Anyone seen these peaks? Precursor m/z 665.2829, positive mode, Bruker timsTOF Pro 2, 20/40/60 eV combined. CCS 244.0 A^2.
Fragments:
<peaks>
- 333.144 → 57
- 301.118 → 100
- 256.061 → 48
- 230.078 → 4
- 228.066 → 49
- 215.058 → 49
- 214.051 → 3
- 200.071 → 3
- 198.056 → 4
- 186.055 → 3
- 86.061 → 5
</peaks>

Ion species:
[2M+H]+
Assigned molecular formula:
C17H20N2O5
2D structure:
CCNC(=O)COc1cccc(NC(=O)c2ccc(COC)o2)c1
